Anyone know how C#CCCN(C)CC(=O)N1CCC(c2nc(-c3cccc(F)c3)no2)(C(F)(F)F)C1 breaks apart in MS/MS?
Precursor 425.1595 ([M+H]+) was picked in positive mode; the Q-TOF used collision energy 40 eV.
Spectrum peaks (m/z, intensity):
ion 68.0491: 4
ion 77.0388: 4
ion 79.0540: 8
ion 80.0493: 21
ion 81.0573: 56
ion 94.0653: 10
ion 96.0809: 100
ion 149.0519: 6
ion 314.0923: 18
ion 385.1255: 2
Ion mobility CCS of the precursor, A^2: 195.8
